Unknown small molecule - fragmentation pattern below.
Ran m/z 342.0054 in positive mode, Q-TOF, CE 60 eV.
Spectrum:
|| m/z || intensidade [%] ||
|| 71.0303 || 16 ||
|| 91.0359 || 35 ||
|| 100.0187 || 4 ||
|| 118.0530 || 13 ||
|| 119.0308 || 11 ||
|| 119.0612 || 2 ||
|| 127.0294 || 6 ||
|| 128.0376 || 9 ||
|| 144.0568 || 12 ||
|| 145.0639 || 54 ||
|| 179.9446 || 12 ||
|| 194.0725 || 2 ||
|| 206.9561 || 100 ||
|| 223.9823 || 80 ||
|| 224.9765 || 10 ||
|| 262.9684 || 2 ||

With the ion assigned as [M+H]+, the free molecule has mass 342.0054 - 1.0073 = 340.9981.
Allowing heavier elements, C13H10BrF2N3O fits at +1.7 ppm (RDBE 9).
Diagnostic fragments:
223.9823 C8H7BrN3+, loss of C5H4F2O
127.0294 C8H3N2+, loss of C5H8BrF2NO
119.0308 C5H5F2O+, loss of C8H6BrN3
91.0359 C4H5F2+, loss of C9H6BrN3O
71.0303 C4H4F+, loss of C9H7BrFN3O
Solution: (1S,2S)-N-(6-bromo-1,8-naphthyridin-2-yl)-2-(difluoromethyl)cyclopropane-1-carboxamide (C13H10BrF2N3O), SMILES O=C(Nc1ccc2cc(Br)cnc2n1)C1CC1C(F)F.
